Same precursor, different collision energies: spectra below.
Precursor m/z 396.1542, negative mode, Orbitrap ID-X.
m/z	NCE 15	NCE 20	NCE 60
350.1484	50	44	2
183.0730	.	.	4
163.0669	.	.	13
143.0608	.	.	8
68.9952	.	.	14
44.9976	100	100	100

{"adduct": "[M+HCOO]-", "fragments": "350.1484 C18H19F3N3O-, 163.0669 C9H8FN2-, 68.9952 CF3-", "formula": "C18H20F3N3O", "smiles": "O=C(Cn1nc(C(F)(F)F)c2c1CCCC2)NCCc1ccccc1"}
